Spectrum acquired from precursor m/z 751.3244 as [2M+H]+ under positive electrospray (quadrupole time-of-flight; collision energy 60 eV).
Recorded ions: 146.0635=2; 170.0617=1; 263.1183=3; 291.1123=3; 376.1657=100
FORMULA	C22H21N3O3
FRAGMENTS	376.1657 C22H22N3O3+, 263.1183 C17H15N2O+
SMILES	O=C(Cn1ccc(=O)c2ccccc21)Nc1cccc(CN2CCCC2=O)c1
NAME	2-(4-oxo-1,4-dihydroquinolin-1-yl)-N-{3-[(2-oxopyrrolidin-1-yl)methyl]phenyl}acetamide
